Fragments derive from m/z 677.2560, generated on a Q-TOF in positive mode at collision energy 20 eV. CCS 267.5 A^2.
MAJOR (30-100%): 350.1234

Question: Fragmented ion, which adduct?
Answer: [2M+Na]+
Question: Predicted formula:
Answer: C16H17N5O3
Question: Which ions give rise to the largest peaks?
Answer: 350.1234 C16H17N5NaO3+
